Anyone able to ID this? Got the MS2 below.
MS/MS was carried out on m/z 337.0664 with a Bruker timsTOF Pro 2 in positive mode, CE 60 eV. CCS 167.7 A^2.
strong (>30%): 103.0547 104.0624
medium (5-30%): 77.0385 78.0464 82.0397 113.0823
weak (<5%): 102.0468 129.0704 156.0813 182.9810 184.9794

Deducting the [M+H]+ adduct from the precursor gives 337.0664 - 1.0073 = 336.0591 Da.
Allowing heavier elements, C14H17BrN4O fits at +1.6 ppm (RDBE 8).
With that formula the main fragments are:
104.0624 C8H8+, loss of C6H10BrN4O
103.0547 C8H7+, loss of C6H11BrN4O
82.0397 C3H4N3+, loss of C11H14BrNO
78.0464 C6H6+, loss of C8H12BrN4O
77.0385 C6H5+, loss of C8H13BrN4O; phenyl
Possible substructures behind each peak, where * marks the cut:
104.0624 *c1ccccc1C(*)C
103.0547 *c1ccccc1C(*)C
82.0397 *Cc1cn(*)nn1
78.0464 *c1ccccc1*
Which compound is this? N-({1-[1-(2-bromophenyl)ethyl]-1H-1,2,3-triazol-4-yl}methyl)-N-methylacetamide, C14H17BrN4O, SMILES CC(=O)N(C)Cc1cn(C(C)c2ccccc2Br)nn1.
Configuration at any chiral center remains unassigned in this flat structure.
